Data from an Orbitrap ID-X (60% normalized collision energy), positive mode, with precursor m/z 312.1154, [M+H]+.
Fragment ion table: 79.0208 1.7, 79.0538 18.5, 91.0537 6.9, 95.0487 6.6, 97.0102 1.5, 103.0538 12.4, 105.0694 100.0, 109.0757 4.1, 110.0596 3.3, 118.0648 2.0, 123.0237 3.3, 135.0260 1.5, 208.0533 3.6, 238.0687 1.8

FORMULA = C17H17N3OS
GROUPS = benzene ring, thiophene
NAME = 3-(2-phenylethyl)-5,6,7,8-tetrahydro[1]benzothieno[2,3-d][1,2,3]triazin-4(3H)-one
SMILES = O=c1c2c3c(sc2nnn1CCc1ccccc1)CCCC3
